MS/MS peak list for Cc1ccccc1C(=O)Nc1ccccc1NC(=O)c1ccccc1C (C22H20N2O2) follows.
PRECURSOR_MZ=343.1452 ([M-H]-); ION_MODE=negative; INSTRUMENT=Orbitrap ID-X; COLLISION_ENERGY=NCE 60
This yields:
strong at m/z 133.0402 / 207.0922.
medium at m/z 41.9981 / 91.0549 / 225.1028 / 233.0715 / 251.0823.
weak at m/z 135.0448.
